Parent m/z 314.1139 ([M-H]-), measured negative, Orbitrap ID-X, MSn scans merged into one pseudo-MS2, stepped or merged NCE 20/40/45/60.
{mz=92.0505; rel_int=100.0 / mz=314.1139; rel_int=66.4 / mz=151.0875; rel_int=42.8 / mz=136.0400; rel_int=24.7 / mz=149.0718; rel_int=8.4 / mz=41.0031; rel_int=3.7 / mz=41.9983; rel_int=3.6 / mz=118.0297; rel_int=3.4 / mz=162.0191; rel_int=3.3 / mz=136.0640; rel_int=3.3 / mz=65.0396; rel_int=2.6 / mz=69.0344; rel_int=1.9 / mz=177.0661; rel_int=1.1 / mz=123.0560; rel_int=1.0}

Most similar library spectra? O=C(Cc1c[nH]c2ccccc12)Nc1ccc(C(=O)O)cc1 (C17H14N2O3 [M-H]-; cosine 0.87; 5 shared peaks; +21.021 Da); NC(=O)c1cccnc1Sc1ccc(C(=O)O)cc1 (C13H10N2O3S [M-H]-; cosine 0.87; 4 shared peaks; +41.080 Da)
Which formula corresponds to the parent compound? C16H17N3O4
Major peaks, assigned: 151.0875 C8H11N2O-, 149.0718 C8H9N2O-, 136.0400 C7H6NO2-, 92.0505 C6H6N-, 41.9983 CNO-
What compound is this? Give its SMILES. CCc1n[nH]c(=O)c(C(=O)Nc2ccc(C(=O)O)cc2)c1CC
